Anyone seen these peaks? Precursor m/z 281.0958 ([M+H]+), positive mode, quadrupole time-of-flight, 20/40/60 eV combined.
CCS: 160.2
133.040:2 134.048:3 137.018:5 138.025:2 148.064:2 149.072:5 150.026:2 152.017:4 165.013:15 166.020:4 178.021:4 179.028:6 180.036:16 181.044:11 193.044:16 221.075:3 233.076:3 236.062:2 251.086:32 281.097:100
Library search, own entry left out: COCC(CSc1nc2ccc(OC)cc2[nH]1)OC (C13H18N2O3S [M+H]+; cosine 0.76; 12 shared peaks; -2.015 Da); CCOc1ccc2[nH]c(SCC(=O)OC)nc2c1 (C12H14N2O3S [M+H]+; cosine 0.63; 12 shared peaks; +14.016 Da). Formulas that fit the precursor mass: C11H10F2N6O (+0.4 ppm), C13H16N2O3S (+1.3 ppm), C11H18FO5P (+3.3 ppm), C8H11F3N6O2 (-3.7 ppm), C8H16F4N2O2S (+5.9 ppm); 34 CHNOPSFCl formulas within 10 ppm. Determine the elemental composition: C13H16N2O3S. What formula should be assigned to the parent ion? C13H17N2O3S+. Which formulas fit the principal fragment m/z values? 251.086 C12H15N2O2S+; 193.044 C9H9N2OS+; 181.044 C8H9N2OS+; 180.036 C8H8N2OS+; 179.028 C8H7N2OS+; 165.013 C7H5N2OS+; 149.072 C8H9N2O+; 137.018 C6H5N2S+. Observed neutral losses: CH2O (formaldehyde) to 251.086. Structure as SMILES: COc1ccc2nc(SCC3COCOC3)[nH]c2c1. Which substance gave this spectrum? 2-{[(1,3-dioxan-5-yl)methyl]sulfanyl}-6-methoxy-1H-1,3-benzodiazole.
